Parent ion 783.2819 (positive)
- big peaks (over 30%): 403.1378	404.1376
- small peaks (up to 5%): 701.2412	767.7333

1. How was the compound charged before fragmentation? [2M+Na]+
2. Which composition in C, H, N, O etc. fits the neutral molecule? C18H19F3N4O2
3. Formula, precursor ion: C36H38F6N8NaO4+
4. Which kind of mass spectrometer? Bruker timsTOF Pro 2
5. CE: 20 eV
6. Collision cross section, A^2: 286.7
